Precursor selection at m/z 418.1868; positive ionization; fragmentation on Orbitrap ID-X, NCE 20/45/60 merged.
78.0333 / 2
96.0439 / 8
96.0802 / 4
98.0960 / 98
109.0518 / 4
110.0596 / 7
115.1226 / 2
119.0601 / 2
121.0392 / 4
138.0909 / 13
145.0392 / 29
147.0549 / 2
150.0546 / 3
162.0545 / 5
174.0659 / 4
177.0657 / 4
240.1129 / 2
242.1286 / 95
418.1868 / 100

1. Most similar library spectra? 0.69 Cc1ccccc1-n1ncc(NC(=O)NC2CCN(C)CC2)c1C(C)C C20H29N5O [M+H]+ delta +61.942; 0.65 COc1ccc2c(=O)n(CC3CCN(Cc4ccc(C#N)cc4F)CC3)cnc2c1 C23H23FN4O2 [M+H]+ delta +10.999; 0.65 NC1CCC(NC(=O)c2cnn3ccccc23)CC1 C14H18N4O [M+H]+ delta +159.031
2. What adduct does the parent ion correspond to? [M+H]+
3. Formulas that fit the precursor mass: C19H28FNO8 (-0.9 ppm), C23H23N5O3 (-1.4 ppm), C13H32N5O6PS (-3.8 ppm), C21H22F3N5O (+4.5 ppm); 58 CHNOPSFCl formulas within 5 ppm
4. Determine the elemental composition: C23H23N5O3
5. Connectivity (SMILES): COc1ccc2c(=O)n(CC3CCN(c4cc(=O)n5ccccc5n4)CC3)cnc2c1
